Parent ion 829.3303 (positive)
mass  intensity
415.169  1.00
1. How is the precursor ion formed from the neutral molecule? [2M+H]+
2. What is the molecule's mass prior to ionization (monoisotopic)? 414.1613
3. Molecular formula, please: C22H26N2O4S
4. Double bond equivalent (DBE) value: 11
5. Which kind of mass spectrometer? Bruker timsTOF Pro 2
6. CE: 20 eV
7. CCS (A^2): 274.4
